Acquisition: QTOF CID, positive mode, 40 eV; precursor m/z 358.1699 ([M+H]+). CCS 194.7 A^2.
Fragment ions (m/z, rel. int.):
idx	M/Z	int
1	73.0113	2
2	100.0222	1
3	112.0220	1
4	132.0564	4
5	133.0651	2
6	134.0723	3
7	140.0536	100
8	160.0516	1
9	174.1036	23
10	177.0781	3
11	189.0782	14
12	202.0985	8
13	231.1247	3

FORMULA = C18H23N5OS
SMILES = Cc1cc(C(=O)NCC(C)c2ncc(C)s2)c2cnn(C(C)C)c2n1
